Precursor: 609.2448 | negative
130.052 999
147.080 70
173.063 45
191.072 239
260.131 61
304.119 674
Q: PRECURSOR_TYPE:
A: [2M-H]-
Q: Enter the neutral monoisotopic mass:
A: 305.1263
Q: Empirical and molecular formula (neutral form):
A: C16H19NO5
Q: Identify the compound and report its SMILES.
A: C(=O)(Cc1ccc2c(c1)CCCO2)N1CCOCC1C(=O)O
Q: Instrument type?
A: Bruker timsTOF Pro 2
Q: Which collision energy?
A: 40 eV
Q: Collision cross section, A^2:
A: 233.1
